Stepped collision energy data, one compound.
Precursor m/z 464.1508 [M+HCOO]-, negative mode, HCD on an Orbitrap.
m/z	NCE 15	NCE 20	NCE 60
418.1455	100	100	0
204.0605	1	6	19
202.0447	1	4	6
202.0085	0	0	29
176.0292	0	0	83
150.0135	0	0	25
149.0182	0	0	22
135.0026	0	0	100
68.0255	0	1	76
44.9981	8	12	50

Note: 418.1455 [C21H20N7OS-] is the top peak at low CE, replaced by 135.0026 [C6H3N2S-] once the energy is high.
1. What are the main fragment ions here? 418.1455 C21H20N7OS-; 204.0605 C10H10N3S-; 202.0085 C9H4N3OS-; 176.0292 C8H6N3S-; 150.0135 C6H4N3S-; 149.0182 C7H5N2S-; 135.0026 C6H3N2S-; 68.0255 C2H2N3-
2. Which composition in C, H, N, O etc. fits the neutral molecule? C21H21N7OS
3. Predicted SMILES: n1cnc2sccc2c1N1CCCC1C(=O)NCc1cccc(Cn2cncn2)c1
